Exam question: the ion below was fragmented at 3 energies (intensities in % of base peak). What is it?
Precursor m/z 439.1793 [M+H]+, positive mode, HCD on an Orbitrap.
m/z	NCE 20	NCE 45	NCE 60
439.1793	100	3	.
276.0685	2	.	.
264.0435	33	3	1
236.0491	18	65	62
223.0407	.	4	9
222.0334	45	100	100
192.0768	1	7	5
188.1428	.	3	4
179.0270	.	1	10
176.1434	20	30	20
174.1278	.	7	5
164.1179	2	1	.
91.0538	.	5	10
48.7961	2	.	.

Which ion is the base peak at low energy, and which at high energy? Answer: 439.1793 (C23H27N4O3S+) and 222.0334 (C9H8N3O2S+), respectively.
{"fragments": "264.0435 C11H10N3O3S+; 236.0491 C10H10N3O2S+; 222.0334 C9H8N3O2S+; 176.1434 C12H18N+; 91.0538 C7H7+", "formula": "C23H26N4O3S", "smiles": "Cn1c(=O)c2c(SCC(=O)N3CCC(Cc4ccccc4)CC3)ccnc2n(C)c1=O"}
